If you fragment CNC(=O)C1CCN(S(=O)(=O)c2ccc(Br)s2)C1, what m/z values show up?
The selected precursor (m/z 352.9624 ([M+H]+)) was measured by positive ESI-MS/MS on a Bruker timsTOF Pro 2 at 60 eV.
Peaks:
-----
* 68.050	14 <C4H6N+>
* 70.066	20 <C4H8N+>
* 81.988	64 <C4H2S+>
* 82.065	9 <C5H8N+>
* 86.060	20 <C4H8NO+>
* 98.059	7 <C5H8NO+>
* 104.049	8
* 116.934	100
* 130.066	24
* 134.019	68
* 148.022	18
* 148.906	76
* 160.906	65 <C4H2BrS+>
* 162.037	76
* 176.901	13
* 224.867	14 <C4H2BrO2S2+>
* 226.941	12
* 241.965	8
-----
Ion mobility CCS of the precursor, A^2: 166.9
